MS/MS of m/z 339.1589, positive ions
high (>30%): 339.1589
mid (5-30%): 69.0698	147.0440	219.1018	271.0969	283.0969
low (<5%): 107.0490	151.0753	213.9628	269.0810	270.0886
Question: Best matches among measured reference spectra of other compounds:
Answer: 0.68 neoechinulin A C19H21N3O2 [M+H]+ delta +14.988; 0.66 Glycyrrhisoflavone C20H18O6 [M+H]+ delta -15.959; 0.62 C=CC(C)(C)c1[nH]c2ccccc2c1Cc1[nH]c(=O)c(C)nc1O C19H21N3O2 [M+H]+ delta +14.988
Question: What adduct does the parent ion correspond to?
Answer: [M+H]+
Question: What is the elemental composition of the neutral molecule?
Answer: C21H22O4
Question: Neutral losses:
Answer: C4H8 (butene) to 283.0969; C5H8 (isoprene (C5H8)) to 271.0969
Question: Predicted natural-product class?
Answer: Shikimates and Phenylpropanoids / Flavonoids / Flavanones
Question: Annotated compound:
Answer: Bavachinin
Question: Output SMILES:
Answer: c1cc(O)ccc1C1CC(=O)c2cc(CC=C(C)C)c(OC)cc2O1
Question: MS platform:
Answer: Orbitrap ID-X
Question: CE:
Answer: 20% (normalized)
